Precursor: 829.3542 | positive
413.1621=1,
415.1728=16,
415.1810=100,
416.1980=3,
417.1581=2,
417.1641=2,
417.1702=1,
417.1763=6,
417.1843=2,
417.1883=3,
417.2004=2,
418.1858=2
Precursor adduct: [2M+H]+
State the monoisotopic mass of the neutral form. 414.1726
Determine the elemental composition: C21H26N4O3S
Sum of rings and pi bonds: 11
Instrument: Bruker timsTOF Pro 2
Which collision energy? 40 eV
Collision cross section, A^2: 283.2
